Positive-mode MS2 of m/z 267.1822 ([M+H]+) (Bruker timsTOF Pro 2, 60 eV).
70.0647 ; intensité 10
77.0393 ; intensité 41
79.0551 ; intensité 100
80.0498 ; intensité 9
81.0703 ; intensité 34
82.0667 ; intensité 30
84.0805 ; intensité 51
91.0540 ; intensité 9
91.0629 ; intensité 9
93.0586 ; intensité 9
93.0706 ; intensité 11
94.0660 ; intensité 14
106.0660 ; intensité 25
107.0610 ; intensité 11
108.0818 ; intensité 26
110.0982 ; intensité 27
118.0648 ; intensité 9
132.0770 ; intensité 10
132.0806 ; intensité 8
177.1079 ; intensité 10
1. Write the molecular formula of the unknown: C13H22N4O2
2. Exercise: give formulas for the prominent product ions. 84.0805 C5H10N+, 79.0551 C6H7+, 77.0393 C6H5+
3. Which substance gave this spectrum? 3-(2-methoxyethyl)-1-(1-methyl-1H-1,2,3-triazole-5-carbonyl)azepane
4. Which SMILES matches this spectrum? COCCC1CCCCN(C(=O)c2cnnn2C)C1
